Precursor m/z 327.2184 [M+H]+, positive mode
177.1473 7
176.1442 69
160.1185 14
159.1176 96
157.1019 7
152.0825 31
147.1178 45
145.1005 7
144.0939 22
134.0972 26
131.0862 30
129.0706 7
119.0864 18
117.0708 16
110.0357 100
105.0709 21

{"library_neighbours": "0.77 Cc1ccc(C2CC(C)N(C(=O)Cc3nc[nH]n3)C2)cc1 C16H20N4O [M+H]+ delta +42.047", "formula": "C19H26N4O", "smiles": "CC(C)c1cccc2c1CCN(C(=O)Nc1ccn(C(C)C)n1)C2", "name": "5-(propan-2-yl)-N-[1-(propan-2-yl)-1H-pyrazol-3-yl]-1,2,3,4-tetrahydroisoquinoline-2-carboxamide", "instrument": "Bruker timsTOF Pro 2", "collision_energy": "40 eV", "ccs": "189.3"}
